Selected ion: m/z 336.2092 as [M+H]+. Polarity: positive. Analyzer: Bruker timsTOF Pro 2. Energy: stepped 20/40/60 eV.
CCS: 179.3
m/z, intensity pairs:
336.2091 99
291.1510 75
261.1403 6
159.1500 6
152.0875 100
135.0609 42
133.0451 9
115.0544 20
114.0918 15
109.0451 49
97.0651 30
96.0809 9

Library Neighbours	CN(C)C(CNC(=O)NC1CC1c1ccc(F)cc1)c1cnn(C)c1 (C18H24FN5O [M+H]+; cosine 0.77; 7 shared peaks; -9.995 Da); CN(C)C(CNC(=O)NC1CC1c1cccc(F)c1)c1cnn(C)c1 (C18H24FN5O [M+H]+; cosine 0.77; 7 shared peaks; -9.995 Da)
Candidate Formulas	C18H26FN3O2 (+3.0 ppm), C11H23F2N9O (+7.6 ppm), C15H27F6N (-8.5 ppm); 21 CHNOPSFCl formulas within 10 ppm
Formula	C18H26FN3O2
Diagnostic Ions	109.0451 = fluorobenzyl
Rdbe	7
Name	1-{[4-(dimethylamino)oxan-4-yl]methyl}-3-[2-(3-fluorophenyl)cyclopropyl]urea
Smiles	CN(C)C1(CNC(=O)NC2CC2c2cccc(F)c2)CCOCC1
